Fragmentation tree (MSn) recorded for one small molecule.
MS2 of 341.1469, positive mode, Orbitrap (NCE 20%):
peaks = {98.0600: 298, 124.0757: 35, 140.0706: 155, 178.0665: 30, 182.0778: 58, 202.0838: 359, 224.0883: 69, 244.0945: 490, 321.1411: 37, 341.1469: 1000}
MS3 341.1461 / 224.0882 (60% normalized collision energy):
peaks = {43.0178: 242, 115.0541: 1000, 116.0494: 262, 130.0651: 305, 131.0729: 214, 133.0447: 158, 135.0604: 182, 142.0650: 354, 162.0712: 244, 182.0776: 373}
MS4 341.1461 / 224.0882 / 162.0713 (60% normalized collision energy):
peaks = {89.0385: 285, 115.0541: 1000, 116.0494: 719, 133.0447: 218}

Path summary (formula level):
C17H20F3N2O2+, minus C5H8FNO gives C12H12F2NO+, minus C2H3FO gives C10H9FN+
Question: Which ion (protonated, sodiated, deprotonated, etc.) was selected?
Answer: [M+H]+
Question: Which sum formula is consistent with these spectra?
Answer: C17H19F3N2O2
Question: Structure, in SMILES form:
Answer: O=C1CCCC(CC(=O)N2CCc3cccc(C(F)(F)F)c3C2)N1
